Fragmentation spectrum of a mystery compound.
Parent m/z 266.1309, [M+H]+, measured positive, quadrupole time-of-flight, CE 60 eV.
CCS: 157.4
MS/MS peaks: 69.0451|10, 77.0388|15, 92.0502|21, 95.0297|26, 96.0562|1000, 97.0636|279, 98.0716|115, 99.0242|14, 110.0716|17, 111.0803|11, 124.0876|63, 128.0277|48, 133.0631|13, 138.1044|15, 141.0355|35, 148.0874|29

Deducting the [M+H]+ adduct from the precursor gives 266.1309 - 1.0073 = 265.1236 Da.
Accurate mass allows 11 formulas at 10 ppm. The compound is C13H16FN3O2 (+3.7 ppm, 7 rings plus double bonds).
Fragment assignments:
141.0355 C7H6FO2+, loss of C6H11N3
98.0716 C4H8N3+, loss of C9H9FO2
With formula C13H16FN3O2, the structure that explains the spectrum is n1(C)ncnc1COc1ccc(F)cc1OC(C)C.
